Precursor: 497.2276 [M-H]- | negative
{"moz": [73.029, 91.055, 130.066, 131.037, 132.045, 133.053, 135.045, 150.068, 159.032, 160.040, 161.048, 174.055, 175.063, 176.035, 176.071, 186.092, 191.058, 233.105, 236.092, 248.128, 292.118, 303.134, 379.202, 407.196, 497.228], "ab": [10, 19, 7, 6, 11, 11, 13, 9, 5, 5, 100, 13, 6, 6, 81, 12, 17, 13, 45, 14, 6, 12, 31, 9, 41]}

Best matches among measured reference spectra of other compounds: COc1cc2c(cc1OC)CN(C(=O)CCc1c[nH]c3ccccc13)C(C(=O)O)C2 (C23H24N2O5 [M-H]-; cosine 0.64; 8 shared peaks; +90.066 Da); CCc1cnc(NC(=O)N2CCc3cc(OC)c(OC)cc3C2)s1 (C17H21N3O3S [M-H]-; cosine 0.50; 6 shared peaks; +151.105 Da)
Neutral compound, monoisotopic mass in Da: 498.2366
Candidate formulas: C23H38F3O6P (-1.9 ppm), C13H37ClFN10O5P (-2.0 ppm), C27H34N2O7 (-3.5 ppm); 121 CHNOPSFCl formulas within 5 ppm
Neutral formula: C27H34N2O7
Formula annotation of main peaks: 379.202 C23H27N2O3-; 248.128 C14H18NO3-; 236.092 C12H14NO4-; 176.071 C10H10NO2-; 174.055 C10H8NO2-; 161.048 C9H7NO2-; 135.045 C8H7O2-; 91.055 C7H7-
Mass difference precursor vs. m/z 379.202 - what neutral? C4H6O4
Which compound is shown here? Moexipril
What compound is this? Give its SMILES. CCOC(=O)C(CCc1ccccc1)NC(C)C(=O)N1Cc2cc(OC)c(OC)cc2CC1C(=O)O
Instrument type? Orbitrap ID-X, MSn scans merged into one pseudo-MS2
Which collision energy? merged NCE 20/30/40/60
